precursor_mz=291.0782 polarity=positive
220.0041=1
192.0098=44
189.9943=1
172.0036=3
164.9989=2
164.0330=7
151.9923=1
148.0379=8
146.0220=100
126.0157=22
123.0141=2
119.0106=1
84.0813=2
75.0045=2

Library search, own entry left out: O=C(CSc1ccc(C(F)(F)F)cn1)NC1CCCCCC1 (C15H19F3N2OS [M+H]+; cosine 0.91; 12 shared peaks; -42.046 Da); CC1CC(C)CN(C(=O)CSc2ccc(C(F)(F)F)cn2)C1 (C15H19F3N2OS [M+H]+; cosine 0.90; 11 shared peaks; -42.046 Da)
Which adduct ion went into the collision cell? [M+H]+
Which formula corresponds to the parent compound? C12H13F3N2OS
Molecular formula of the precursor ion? C12H14F3N2OS+
Major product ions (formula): 192.0098 C7H5F3NS+, 148.0379 C6H5F3N+, 146.0220 C6H3F3N+
Putative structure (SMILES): O=C(CSc1ccc(C(F)(F)F)cn1)N1CCCC1
MS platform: Bruker timsTOF Pro 2
CE: 60 eV
Collision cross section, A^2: 159.0
